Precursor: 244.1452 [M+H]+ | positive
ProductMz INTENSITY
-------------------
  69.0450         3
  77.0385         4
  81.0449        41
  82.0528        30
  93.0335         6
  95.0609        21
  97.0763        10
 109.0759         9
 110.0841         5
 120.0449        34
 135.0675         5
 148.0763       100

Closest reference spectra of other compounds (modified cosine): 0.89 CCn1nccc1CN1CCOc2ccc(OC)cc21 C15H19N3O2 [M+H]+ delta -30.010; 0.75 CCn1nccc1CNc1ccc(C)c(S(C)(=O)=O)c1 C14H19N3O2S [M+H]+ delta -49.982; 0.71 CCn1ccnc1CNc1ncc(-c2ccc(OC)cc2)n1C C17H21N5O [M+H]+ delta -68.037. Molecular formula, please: C14H17N3O. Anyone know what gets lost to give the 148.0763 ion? C5H8N2. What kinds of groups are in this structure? aniline nitrogen; benzene ring; pyrazole. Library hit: 4-[(1-ethyl-1H-pyrazol-5-yl)methyl]-3,4-dihydro-2H-1,4-benzoxazine. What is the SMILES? CCn1nccc1CN1CCOc2ccccc21. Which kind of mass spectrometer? Bruker timsTOF Pro 2. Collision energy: 40 eV. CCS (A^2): 156.1.
